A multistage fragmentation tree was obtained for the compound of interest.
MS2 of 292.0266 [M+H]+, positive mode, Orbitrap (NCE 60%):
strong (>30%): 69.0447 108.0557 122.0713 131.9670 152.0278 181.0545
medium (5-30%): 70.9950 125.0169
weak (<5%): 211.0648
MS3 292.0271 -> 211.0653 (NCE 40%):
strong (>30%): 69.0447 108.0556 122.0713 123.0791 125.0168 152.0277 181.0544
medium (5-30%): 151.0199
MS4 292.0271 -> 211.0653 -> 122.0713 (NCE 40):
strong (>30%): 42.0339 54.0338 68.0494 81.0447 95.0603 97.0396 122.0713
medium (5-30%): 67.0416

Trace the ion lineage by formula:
C8H11ClN5O3S+ -(ClNO2)-> C8H11N4OS+
formula	C8H10ClN5O3S
smiles	CN1COCN(Cc2cnc(Cl)s2)C1=N[N+](=O)[O-]
name	Thiamethoxam
